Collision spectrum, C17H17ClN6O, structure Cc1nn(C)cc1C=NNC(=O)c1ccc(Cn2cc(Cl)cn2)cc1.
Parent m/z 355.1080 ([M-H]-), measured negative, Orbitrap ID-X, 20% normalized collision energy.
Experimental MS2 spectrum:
41.998;4 / 100.990;50 / 163.061;2 / 191.037;3 / 234.042;3 / 355.106;100
